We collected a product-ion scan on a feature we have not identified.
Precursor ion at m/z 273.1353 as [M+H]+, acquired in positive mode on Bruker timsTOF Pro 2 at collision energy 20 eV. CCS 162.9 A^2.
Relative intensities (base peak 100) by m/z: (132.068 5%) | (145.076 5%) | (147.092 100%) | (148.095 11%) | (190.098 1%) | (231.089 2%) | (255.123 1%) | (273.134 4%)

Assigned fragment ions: 147.092 C9H11N2+, 145.076 C9H9N2+, 132.068 C8H8N2+. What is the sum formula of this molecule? C14H16N4O2. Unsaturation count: 9. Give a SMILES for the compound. Cc1ccnc(C(NC(=O)c2cc(C)on2)C2CC2)n1.
